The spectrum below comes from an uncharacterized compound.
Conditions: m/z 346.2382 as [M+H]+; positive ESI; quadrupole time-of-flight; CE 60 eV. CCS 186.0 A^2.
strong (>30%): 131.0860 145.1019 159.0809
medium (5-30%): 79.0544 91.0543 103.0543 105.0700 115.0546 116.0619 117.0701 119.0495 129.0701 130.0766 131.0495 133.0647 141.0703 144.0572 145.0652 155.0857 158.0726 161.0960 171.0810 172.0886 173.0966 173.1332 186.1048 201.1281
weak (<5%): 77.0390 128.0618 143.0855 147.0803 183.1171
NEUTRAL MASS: 345.2304
FORMULA: C21H31NO3
RDBE: 7
SMILES: OCC(CNC1CCCOc2cc3c(cc21)CCCC3)C1CCOC1
